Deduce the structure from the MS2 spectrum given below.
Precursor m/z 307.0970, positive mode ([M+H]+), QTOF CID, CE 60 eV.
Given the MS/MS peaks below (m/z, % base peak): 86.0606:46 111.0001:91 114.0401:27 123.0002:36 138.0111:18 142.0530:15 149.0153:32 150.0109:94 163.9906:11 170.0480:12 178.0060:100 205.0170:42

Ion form [M+H]+; neutral M computed as 307.0970 - 1.0073 = 306.0897.
Formula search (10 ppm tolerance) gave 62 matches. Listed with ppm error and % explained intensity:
C11H18N2O6S +3.8 ppm, 67%
C14H15ClN4O2 +4.5 ppm, 95%
C13H15N4O3P +5.1 ppm, 95%
C10H19N4O3PS -6.0 ppm, 66%
C17H11FN4O -6.4 ppm, 66%
Candidates C14H15ClN4O2 and C13H15N4O3P share identical fragment coverage; final call C14H15ClN4O2 (+4.5 ppm, RDBE 9).
What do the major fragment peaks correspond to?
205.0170 C10H6ClN2O+, loss of C4H10N2O
142.0530 C9H6N2+, loss of C5H10ClN2O2
111.0001 C6H4Cl+, loss of C8H12N4O2
86.0606 C4H8NO+, loss of C10H8ClN3O
Which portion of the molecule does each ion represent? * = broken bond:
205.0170 *C(=O)c1c[nH]nc1-c1cccc(Cl)c1
142.0530 *c1cccc(-c2n[nH]cc2*)c1
111.0001 *c1cccc(Cl)c1
86.0606 *CCCC(N)=O
Formula C14H15ClN4O2 - structure NC(=O)CCCNC(=O)c1c[nH]nc1-c1cccc(Cl)c1.
